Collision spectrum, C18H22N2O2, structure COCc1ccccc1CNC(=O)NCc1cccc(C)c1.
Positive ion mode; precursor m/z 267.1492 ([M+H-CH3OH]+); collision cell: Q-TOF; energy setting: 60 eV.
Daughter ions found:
77.0389:100 79.0547:25 80.0133:3 91.0547:69 93.0703:53 103.0549:20 105.0705:42 120.0816:27
